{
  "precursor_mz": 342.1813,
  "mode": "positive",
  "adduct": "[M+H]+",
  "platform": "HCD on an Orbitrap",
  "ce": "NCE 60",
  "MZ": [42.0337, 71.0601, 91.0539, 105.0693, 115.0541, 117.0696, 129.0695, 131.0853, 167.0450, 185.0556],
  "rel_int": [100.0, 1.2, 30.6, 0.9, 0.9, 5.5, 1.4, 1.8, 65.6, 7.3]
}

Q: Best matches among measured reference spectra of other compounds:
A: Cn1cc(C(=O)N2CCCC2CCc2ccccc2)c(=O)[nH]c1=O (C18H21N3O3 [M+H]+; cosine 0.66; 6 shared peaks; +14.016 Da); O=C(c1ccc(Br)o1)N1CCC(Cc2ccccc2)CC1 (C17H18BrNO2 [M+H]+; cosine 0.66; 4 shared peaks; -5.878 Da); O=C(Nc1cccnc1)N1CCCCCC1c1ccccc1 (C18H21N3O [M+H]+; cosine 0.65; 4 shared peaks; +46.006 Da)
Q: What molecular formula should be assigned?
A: C19H23N3O3
Q: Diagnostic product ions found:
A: 91.0539 = benzyl/tropylium
Q: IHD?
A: 10
Q: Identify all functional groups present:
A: amide, methoxy, benzene ring, piperidine, pyrimidine
Q: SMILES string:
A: COc1ncnc(OC)c1C(=O)N1CCC(Cc2ccccc2)CC1
